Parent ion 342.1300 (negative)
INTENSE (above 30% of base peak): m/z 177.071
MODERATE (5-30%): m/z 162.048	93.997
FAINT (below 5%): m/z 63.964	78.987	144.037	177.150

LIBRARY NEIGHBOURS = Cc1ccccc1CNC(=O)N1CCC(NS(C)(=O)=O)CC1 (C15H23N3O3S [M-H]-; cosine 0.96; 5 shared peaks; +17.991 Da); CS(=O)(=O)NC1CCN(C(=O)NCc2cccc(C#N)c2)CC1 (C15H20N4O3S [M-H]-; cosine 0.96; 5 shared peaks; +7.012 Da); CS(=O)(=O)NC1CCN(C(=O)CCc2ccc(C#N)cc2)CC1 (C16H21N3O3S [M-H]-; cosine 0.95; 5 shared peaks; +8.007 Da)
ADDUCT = [M-H]-
CANDIDATE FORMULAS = C15H20ClF2N5 (-0.7 ppm), C15H22FN3O3S (+2.0 ppm), C12H27Cl2N5S (+2.5 ppm), C14H27ClFNO3S (-3.3 ppm), C13H21F4N3OS (+9.1 ppm); 60 CHNOPSFCl formulas within 10 ppm
FORMULA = C15H22FN3O3S
FRAGMENTS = 93.997 CH4NO2S-
SMILES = Cc1cc(CNC(=O)N2CCC(NS(C)(=O)=O)CC2)ccc1F
INSTRUMENT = Bruker timsTOF Pro 2
COLLISION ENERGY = 40 eV
CCS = 185.6
